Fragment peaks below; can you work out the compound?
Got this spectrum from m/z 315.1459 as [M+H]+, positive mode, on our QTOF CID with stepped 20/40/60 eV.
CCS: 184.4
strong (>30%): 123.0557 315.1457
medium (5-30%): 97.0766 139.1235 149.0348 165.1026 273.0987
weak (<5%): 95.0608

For [M+H]+ the neutral molecule weighs 315.1459 - 1.0073 = 314.1386.
Against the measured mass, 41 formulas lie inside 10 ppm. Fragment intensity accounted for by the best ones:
C9H18N10OS +0.2 ppm, 88%
C13H19FN4O4 -1.3 ppm, 87%
C16H18N4O3 +2.3 ppm, 100%
C14H23N2O4P -2.9 ppm, 87%
C11H19ClN8O +5.1 ppm, 88%
Fragment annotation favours C16H18N4O3, with a +2.3 ppm error and RDBE of 10.
Proposed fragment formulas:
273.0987 C13H13N4O3+, loss of propene (C3H6)
165.1026 C9H13N2O+, loss of C7H6N2O2
149.0348 C7H5N2O2+, loss of C9H14N2O
139.1235 C8H15N2+, loss of C8H4N2O3
123.0557 C6H7N2O+, loss of C10H12N2O2
97.0766 C5H9N2+, loss of C11H10N2O3
Fragment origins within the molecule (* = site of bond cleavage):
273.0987 *n1nc(C)c(C(=O)Nc2ccc3oc(=O)[nH]c3c2)c1C
165.1026 *C(=O)c1c(C)nn(CCC)c1C
149.0348 *Nc1ccc2oc(=O)[nH]c2c1
139.1235 *c1c(C)nn(CCC)c1C
Hence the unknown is CCCn1nc(C)c(C(=O)Nc2ccc3oc(=O)[nH]c3c2)c1C, corresponding to C16H18N4O3.
